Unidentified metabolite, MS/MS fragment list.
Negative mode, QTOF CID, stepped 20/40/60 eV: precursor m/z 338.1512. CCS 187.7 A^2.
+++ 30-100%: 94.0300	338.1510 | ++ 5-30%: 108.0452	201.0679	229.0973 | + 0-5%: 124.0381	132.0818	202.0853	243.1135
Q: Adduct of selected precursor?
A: [M-H]-
Q: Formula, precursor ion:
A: C19H20N3O3-
Q: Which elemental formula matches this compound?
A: C19H21N3O3
Q: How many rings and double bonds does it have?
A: 11
Q: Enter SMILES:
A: Cc1ccc(N2CCCC(NC(=O)Cn3ccccc3=O)C2=O)cc1
Q: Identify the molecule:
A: N-[1-(4-methylphenyl)-2-oxopiperidin-3-yl]-2-(2-oxo-1,2-dihydropyridin-1-yl)acetamide
